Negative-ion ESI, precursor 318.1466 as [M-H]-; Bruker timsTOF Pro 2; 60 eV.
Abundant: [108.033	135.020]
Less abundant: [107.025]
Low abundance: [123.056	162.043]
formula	C16H21N3O4
groups	amide; methoxy; pyridine; pyrrolidine
smiles	COCC(=O)N1C2CCC1C(C(=O)Nc1ccc(OC)nc1)C2
